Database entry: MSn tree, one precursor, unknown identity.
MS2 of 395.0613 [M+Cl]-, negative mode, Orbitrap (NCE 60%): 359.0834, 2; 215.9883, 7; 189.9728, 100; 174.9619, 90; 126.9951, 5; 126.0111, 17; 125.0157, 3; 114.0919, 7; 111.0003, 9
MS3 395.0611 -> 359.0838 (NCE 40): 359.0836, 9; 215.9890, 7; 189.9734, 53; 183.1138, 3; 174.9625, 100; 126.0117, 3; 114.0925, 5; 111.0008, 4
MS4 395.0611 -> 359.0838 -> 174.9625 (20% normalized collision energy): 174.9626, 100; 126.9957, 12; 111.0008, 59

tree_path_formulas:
C15H21Cl2N2O4S- -(ClH)-> C15H20ClN2O4S- -(C9H16N2O2)-> C6H4ClO2S-
formula	C15H21ClN2O4S
smiles	CC(NS(=O)(=O)c1ccc(Cl)cc1)C(=O)NCC1(O)CCCC1
